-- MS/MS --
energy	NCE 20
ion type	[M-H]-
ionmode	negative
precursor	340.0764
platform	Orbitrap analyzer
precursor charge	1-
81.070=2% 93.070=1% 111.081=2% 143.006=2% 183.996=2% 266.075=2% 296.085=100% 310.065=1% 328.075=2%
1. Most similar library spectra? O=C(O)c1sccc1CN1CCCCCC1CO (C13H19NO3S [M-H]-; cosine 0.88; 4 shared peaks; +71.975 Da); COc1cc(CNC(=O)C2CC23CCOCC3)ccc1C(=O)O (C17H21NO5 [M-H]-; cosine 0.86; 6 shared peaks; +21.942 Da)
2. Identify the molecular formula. C16H17ClFNO4
3. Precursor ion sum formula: C16H16ClFNO4-
4. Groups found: carboxylic acid; amide; benzene ring; aryl fluoride; aryl chloride
5. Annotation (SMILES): O=C(O)C(NC(=O)C1CC12CCOCC2)c1ccc(Cl)c(F)c1
